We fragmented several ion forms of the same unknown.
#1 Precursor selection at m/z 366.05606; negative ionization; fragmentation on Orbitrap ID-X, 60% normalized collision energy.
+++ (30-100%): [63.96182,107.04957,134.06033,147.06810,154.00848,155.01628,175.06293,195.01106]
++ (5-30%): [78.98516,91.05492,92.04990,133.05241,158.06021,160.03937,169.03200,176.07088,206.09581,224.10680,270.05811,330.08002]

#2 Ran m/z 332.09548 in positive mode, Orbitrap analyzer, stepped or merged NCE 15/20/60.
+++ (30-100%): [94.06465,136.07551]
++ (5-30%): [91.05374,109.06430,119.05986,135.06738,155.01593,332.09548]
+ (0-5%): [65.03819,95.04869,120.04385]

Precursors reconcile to 331.0867 from 366.05606 as [M+Cl]-, 331.0882 from 332.09548 as [M+H]+.
formula: C17H17NO4S
fragments: from the [M+H]+ precursor, 155.01593 C7H7O2S+; 136.07551 C8H10NO+; 135.06738 C8H9NO+; 94.06465 C6H8N+; 91.05374 C7H7+
smiles: CC(=O)Nc1ccc(C(=O)CS(=O)(=O)c2ccc(C)cc2)cc1
